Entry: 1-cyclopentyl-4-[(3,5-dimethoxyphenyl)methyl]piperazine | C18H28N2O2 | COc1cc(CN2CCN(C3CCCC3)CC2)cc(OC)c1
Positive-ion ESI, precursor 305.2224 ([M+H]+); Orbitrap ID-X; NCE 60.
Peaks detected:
(56.0492) 6.5
(77.0382) 4.0
(85.0757) 6.4
(91.0539) 16.8
(95.0488) 5.0
(98.0962) 10.4
(108.0567) 3.1
(110.0962) 3.2
(112.1118) 3.9
(121.0646) 12.4
(151.0752) 100.0
(153.1385) 4.5
